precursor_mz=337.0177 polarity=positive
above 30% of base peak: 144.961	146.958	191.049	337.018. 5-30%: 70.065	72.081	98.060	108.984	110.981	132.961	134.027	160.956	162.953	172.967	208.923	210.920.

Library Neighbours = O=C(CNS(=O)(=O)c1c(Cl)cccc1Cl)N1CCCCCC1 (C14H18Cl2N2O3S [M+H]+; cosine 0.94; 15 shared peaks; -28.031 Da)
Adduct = [M+H]+
Formula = C12H14Cl2N2O3S
Fragments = 191.049 C6H11N2O3S+; 144.961 C6H3Cl2+; 108.984 C6H2Cl+
Diagnostic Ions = 70.065 = pyrrolinium (proline/pyrrolidine immonium)
Smiles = O=C(CNS(=O)(=O)c1c(Cl)cccc1Cl)N1CCCC1
Instrument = Bruker timsTOF Pro 2
Collision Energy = 20/40/60 eV combined
Ccs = 169.3
